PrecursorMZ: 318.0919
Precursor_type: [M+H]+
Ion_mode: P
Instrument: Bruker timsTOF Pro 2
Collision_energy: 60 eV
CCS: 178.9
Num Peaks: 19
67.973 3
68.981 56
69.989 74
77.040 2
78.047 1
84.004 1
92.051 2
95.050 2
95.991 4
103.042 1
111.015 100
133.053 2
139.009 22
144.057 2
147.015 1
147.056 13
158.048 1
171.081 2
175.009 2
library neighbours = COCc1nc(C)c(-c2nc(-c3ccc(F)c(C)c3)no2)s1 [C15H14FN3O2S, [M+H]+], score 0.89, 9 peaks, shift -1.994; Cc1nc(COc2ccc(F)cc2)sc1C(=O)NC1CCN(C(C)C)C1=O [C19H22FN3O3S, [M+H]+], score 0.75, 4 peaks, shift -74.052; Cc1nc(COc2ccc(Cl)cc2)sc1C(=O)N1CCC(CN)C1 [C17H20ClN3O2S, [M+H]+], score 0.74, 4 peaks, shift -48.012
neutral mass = 317.0834
formula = C15H15N3O3S
precursor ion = C15H16N3O3S+
fragments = 147.056 C8H7N2O+, 111.015 C5H5NS+, 95.991 C4H2NS+
groups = methoxy, benzene ring, thiazole
smiles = COCc1nc(C)c(-c2nc(-c3ccc(OC)cc3)no2)s1
